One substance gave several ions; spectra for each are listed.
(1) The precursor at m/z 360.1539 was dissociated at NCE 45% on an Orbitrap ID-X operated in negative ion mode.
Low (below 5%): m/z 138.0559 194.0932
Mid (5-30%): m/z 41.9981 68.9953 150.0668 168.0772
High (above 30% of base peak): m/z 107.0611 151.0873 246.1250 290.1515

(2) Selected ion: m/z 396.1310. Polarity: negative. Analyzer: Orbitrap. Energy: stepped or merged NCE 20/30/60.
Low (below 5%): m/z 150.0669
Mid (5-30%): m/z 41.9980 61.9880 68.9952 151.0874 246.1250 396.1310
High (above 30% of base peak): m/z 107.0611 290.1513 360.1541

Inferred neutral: 361.1612 from 360.1539 as [M-H]-, 361.1616 from 396.1310 as [M+Cl]-
- So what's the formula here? C16H22F3N3O3
- Fragment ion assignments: from the [M+Cl]- precursor, 360.1541 C16H21F3N3O3-; 290.1513 C15H20N3O3-; 246.1250 C13H16N3O2-; 107.0611 C6H7N2-; 68.9952 CF3-
- Elucidated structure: CC1Cc2c(C(=O)NC3CCC(O)(C(F)(F)F)CC3)n[nH]c2C(C)O1
